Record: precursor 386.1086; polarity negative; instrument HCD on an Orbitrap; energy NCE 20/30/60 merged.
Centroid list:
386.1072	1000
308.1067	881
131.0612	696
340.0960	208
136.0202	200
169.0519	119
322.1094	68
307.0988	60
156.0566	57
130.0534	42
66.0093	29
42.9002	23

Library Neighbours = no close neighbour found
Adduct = [M-H]-
Neutral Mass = 387.1165
Formula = C18H18FN5O2S
Fragments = 308.1067 C17H13FN4O-; 307.0988 C17H12FN4O-; 169.0519 C9H5N4-
Smiles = COc1cc(F)ccc1-c1ncnc(Nc2cccc(CS(C)(=N)=O)c2)n1
Name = Atuveciclib
